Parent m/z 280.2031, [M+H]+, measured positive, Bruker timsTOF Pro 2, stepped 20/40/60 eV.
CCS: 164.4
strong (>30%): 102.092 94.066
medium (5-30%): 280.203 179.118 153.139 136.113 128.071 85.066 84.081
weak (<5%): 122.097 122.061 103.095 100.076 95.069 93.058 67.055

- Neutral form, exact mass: 279.1947
- PRECURSOR_FORMULA: C15H26N3O2+
- Peak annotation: 179.118 C10H15N2O+, 153.139 C9H17N2+, 136.113 C9H14N+, 128.071 C6H10NO2+, 102.092 C5H12NO+, 94.066 C6H8N+, 85.066 C5H9O+, 84.081 C5H10N+
- Interpret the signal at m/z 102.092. C5H12NO+
- Determine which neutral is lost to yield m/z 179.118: C5H11NO
- Molecular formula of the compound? C15H25N3O2
- Determine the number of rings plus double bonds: 5
- Groups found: alcohol; urea; pyrrolidine
- Annotation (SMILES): CC(CCc1cccn1C)NC(=O)N1CCCC1CO
- Compound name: 2-(hydroxymethyl)-N-[4-(1-methyl-1H-pyrrol-2-yl)butan-2-yl]pyrrolidine-1-carboxamide
